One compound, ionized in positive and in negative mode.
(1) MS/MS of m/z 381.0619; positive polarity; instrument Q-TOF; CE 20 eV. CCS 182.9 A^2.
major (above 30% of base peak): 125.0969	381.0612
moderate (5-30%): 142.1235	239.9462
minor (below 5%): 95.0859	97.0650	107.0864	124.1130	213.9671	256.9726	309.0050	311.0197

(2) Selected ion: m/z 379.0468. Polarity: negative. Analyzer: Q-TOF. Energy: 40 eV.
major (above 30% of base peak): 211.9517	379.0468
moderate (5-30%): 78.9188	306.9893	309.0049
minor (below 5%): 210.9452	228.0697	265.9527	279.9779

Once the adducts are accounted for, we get 380.0546 from 381.0619 as [M+H]+; 380.0541 from 379.0468 as [M-H]-.
{"formula": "C17H18BrFN2O2", "fragments": "from the [M+H]+ precursor, 239.9462 C9H4BrFNO+; 142.1235 C8H16NO+; 125.0969 C8H13O+", "smiles": "c1c(Br)cc(F)c2cc(C(=O)NC3C4CCOC4C3(C)C)[nH]c12"}
